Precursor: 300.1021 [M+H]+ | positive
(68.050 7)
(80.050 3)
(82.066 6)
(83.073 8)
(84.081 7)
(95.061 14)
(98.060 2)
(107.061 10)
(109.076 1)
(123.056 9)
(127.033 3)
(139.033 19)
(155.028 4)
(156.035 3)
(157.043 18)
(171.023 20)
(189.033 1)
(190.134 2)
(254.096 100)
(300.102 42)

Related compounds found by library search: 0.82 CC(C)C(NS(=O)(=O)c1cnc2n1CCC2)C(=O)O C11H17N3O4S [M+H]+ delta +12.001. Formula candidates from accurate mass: C12H17N3O4S (+2.8 ppm), C17H14FNO3 (-3.2 ppm), C10H19F2N3OS2 (+3.6 ppm), C12H17F4NOS (-6.3 ppm), C9H15F2N3O6 (+6.5 ppm); 41 CHNOPSFCl formulas within 10 ppm. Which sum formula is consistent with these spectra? C12H17N3O4S. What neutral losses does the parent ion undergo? CH2O2 (formic acid (or H2O + CO)) to 254.096. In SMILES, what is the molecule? O=C(O)C1CCCCN1S(=O)(=O)c1cnc2n1CCC2. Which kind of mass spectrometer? Bruker timsTOF Pro 2. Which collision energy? stepped 20/40/60 eV. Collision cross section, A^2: 164.9.
